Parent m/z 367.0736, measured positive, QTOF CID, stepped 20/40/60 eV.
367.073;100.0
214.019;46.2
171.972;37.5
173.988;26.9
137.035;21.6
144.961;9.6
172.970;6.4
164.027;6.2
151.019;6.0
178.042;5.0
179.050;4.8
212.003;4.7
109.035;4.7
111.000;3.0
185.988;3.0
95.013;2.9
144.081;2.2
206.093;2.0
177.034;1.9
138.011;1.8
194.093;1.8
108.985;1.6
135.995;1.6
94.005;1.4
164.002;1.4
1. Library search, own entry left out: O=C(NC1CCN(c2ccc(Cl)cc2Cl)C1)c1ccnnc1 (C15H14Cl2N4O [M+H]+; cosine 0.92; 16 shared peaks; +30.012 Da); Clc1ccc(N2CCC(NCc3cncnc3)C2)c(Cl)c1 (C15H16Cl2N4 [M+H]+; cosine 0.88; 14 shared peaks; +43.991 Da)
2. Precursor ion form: [M+H]+
3. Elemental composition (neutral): C16H16Cl2N4O2
4. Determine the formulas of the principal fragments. 214.019 C10H10Cl2N+, 212.003 C10H8Cl2N+, 178.042 C10H9ClN+, 173.988 C7H6Cl2N+, 171.972 C7H4Cl2N+, 164.027 C9H7ClN+, 144.961 C6H3Cl2+, 137.035 C6H5N2O2+
5. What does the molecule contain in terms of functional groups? amide, aniline nitrogen, benzene ring, pyrrolidine, aryl chloride
6. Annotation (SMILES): Cn1nc(C(=O)NC2CCN(c3ccc(Cl)cc3Cl)C2)ccc1=O
7. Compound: N-[1-(2,4-dichlorophenyl)pyrrolidin-3-yl]-1-methyl-6-oxo-1,6-dihydropyridazine-3-carboxamide
